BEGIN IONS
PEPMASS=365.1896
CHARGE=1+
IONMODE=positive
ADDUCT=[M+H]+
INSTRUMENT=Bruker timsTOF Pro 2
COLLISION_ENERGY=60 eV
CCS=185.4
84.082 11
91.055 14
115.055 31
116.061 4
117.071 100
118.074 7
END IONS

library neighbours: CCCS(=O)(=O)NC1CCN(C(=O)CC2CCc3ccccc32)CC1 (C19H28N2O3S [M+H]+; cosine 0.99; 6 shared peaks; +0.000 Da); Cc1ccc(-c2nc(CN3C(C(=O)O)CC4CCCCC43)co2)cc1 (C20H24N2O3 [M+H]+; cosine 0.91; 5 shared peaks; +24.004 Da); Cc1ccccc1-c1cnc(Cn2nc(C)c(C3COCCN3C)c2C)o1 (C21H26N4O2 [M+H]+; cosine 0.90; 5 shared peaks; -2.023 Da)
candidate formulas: C19H28N2O3S (+0.7 ppm), C9H24ClF3N10 (-0.8 ppm), C17H33O4PS (-3.8 ppm), C11H27ClF2N6O3 (+6.0 ppm), C17H25FN6S (-6.1 ppm); 59 CHNOPSFCl formulas within 10 ppm
formula: C19H28N2O3S
fragments: 117.071 C9H9+, 115.055 C9H7+, 91.055 C7H7+, 84.082 C5H10N+
diagnostic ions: 91.055 = benzyl/tropylium, 84.082 = tetrahydropyridinium (piperidine type)
smiles: CCN(C1CCN(C(=O)CC2CCc3ccccc32)CC1)S(C)(=O)=O
